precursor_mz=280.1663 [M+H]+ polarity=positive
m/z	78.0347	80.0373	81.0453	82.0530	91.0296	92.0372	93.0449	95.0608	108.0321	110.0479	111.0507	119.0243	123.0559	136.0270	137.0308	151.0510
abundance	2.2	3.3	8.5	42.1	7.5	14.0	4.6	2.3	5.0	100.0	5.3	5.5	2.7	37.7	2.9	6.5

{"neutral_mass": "279.1583", "candidate_formulas": "C14H21N3O3 (+2.6 ppm), C12H18FN7 (-6.3 ppm), C14H21F4N (-7.1 ppm), C14H24ClF2N (+8.9 ppm); 11 CHNOPSFCl formulas within 10 ppm", "formula": "C14H21N3O3", "fragments": "136.0270 C6H4N2O2+, 110.0479 C5H6N2O+, 82.0530 C4H6N2+", "smiles": "CCC1(NC(=O)Nc2cccnc2OC)CCOCC1", "instrument": "Bruker timsTOF Pro 2", "collision_energy": "60 eV", "ccs": "174.2"}
